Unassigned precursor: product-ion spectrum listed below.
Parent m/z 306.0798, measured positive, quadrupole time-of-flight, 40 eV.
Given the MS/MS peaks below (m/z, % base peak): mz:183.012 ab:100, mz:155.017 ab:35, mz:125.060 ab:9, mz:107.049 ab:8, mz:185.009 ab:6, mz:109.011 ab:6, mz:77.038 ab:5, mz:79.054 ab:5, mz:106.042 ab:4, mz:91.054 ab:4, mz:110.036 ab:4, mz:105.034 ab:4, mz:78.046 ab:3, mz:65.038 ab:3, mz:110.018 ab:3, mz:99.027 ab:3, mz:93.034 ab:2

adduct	[M+H]+
formula	C15H15NO4S
smiles	COc1cccc(NC(=O)c2cccc(S(C)(=O)=O)c2)c1
